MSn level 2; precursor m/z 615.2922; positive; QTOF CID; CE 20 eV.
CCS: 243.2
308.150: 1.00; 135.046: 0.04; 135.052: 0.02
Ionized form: [2M+H]+. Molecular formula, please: C16H21NO5. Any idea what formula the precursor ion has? C32H43N2O10+. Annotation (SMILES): COc1ccc(C(=O)N(CCC(=O)O)C2CCOCC2)cc1.
